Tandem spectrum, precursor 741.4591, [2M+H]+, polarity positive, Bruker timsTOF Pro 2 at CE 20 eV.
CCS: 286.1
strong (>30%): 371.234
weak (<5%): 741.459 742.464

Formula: C22H30N2O3
